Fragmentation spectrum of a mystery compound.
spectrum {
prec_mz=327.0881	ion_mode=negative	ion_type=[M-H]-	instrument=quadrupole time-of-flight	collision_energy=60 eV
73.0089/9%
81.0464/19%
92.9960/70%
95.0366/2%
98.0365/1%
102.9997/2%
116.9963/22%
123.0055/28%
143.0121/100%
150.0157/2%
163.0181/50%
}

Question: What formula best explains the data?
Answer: C14H12F4N4O
Question: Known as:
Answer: N-[(4-cyclopropyl-4H-1,2,4-triazol-3-yl)methyl]-4-fluoro-3-(trifluoromethyl)benzamide
Question: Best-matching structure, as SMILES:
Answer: O=C(NCc1nncn1C1CC1)c1ccc(F)c(C(F)(F)F)c1
